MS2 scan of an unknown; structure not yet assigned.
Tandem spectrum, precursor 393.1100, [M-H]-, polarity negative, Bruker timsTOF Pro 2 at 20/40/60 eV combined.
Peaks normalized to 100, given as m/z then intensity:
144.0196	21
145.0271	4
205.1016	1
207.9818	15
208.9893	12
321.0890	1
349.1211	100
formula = C16H21F3N2O4S
smiles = CCN(C)CC1CCN(S(=O)(=O)c2ccc(C(=O)O)c(C(F)(F)F)c2)C1
